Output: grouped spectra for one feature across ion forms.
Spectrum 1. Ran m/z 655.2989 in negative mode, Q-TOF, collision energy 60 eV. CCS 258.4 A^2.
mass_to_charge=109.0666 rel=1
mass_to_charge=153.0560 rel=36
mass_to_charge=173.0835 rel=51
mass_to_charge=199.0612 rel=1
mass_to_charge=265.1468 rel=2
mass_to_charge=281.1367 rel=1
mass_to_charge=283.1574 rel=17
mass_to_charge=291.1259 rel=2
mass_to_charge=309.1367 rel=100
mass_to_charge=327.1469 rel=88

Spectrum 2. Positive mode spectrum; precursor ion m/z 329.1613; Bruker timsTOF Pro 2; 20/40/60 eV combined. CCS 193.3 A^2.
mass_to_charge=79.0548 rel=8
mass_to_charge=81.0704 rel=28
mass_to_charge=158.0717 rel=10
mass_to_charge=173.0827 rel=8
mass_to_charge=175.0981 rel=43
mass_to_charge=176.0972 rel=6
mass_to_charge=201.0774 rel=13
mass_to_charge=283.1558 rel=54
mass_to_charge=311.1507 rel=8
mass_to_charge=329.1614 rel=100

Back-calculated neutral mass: 328.1531 from 655.2989 as [2M-H]-, 328.1540 from 329.1613 as [M+H]+.
Deduce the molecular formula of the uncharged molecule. C17H20N4O3. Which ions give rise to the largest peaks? from the [M+H]+ precursor, 283.1558 C16H19N4O+; 201.0774 C10H9N4O+; 175.0981 C9H11N4+; 158.0717 C9H8N3+; 81.0704 C6H9+. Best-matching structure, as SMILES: Cc1nc(-c2cccc(NC(=O)C3CCC(C(=O)O)CC3)c2)n[nH]1.
